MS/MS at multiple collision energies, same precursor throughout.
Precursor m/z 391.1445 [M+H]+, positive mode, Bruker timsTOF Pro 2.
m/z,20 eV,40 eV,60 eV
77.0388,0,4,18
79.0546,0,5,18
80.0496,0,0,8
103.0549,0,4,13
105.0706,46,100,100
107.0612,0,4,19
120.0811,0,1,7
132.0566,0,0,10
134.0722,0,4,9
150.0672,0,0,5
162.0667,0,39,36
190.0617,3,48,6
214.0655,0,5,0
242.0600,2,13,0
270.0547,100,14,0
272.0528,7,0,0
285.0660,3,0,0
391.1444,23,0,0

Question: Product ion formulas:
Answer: 190.0617 C9H8N3O2+; 162.0667 C8H8N3O+; 107.0612 C6H7N2+; 105.0706 C8H9+; 103.0549 C8H7+; 79.0546 C6H7+; 77.0388 C6H5+
Question: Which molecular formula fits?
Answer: C18H22N4O4S
Question: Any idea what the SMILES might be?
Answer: Cc1ccc(CNC(=O)Cn2cnc3c(c2=O)CCN(S(C)(=O)=O)C3)cc1
